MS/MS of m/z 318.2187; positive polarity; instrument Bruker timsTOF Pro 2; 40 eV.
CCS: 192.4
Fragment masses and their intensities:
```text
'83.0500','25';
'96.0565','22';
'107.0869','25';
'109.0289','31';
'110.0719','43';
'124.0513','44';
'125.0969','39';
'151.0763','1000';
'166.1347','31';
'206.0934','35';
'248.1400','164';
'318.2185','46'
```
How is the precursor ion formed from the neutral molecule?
[M+H]+
Neutral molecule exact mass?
317.2103
Candidate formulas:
C17H32ClNO2 (-2.3 ppm), C18H27N3O2 (+3.5 ppm), C13H27F4N3O (+7.6 ppm), C23H27N (-9.2 ppm); 13 CHNOPSFCl formulas within 10 ppm
Elemental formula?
C18H27N3O2
Top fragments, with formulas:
248.1400 C13H18N3O2+; 206.0934 C10H12N3O2+; 166.1347 C9H16N3+; 151.0763 C9H11O2+; 125.0969 C8H13O+; 124.0513 C5H6N3O+; 110.0719 C5H8N3+; 109.0289 C6H5O2+
Annotated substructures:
amide, furan, pyrazole
Can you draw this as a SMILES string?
Cc1oc(C(C)C)cc1C(=O)Nc1cnn(CCC(C)C)c1C
